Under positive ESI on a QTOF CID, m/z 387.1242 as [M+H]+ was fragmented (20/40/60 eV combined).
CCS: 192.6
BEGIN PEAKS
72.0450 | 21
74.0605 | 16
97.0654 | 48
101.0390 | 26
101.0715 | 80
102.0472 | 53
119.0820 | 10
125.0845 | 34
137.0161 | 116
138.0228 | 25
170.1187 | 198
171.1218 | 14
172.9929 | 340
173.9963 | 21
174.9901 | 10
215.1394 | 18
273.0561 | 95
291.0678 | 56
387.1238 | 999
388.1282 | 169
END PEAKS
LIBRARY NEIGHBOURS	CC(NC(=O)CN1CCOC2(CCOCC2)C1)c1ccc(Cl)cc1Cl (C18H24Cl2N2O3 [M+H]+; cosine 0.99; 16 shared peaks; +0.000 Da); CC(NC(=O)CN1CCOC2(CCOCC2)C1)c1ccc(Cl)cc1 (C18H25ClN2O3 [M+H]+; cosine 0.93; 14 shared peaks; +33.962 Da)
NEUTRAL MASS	386.1164
FORMULA	C18H24Cl2N2O3
FRAGMENTS	273.0561 C12H15Cl2N2O+; 172.9929 C8H7Cl2+; 170.1187 C9H16NO2+; 137.0161 C8H6Cl+; 125.0845 C7H11NO+; 102.0472 C8H6+; 101.0715 C4H9N2O+; 97.0654 C6H9O+
SMILES	CC(NC(=O)CN1CCOC2(CCOCC2)C1)c1ccc(Cl)c(Cl)c1
